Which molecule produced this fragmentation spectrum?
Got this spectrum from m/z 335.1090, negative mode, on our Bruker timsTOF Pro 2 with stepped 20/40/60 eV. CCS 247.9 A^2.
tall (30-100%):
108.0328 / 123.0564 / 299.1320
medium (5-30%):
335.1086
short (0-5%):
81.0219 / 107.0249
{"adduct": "[M+Cl]-", "formula": "C13H18F2N4O2", "smiles": "COc1cc(NC(=O)NC2CCN(CC(F)F)C2)ccn1"}
